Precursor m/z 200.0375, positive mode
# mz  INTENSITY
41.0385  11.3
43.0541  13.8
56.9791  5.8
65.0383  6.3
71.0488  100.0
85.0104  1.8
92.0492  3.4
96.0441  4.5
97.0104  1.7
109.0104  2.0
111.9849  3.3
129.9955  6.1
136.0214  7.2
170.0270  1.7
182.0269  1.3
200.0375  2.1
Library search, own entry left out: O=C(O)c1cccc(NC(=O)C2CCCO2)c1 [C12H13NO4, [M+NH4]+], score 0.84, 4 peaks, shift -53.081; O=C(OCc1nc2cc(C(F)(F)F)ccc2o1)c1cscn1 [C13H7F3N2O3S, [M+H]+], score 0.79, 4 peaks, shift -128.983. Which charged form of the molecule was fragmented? [M+H]+. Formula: C8H9NO3S. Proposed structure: C1COC(c2nc(C(=O)O)cs2)C1. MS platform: Orbitrap ID-X. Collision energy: NCE 60.
